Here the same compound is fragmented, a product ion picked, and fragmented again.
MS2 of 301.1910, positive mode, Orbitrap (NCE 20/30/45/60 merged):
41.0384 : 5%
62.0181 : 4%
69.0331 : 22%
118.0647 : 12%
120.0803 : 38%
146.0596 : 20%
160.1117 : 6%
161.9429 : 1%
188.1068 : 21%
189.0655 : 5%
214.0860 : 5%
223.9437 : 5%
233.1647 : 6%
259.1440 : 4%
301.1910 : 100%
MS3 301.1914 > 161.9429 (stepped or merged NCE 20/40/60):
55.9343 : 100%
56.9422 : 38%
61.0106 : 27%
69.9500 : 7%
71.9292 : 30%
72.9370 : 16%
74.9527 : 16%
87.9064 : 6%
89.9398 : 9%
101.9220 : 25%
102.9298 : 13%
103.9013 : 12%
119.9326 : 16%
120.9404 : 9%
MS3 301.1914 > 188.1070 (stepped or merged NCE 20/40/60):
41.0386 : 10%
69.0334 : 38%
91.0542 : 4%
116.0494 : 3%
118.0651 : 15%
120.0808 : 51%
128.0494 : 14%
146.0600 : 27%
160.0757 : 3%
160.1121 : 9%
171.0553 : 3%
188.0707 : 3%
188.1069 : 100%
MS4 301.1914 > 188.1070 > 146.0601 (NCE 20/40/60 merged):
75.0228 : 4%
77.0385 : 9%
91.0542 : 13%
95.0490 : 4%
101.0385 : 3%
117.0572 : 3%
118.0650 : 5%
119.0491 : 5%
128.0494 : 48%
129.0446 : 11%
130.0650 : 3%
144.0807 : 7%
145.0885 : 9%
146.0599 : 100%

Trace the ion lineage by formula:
C18H25N2O2+ -(C6H11NO)-> C12H14NO+ -(C3H6)-> C9H8NO+
ADDUCT: [M+H]+
FORMULA: C18H24N2O2
SMILES: CC(C)CCNC(=O)c1cccc2c1CCN2C(=O)C1CC1
NAME: 1-CYCLOPROPANECARBONYL-N-(3-METHYLBUTYL)-2,3-DIHYDRO-1H-INDOLE-4-CARBOXAMIDE
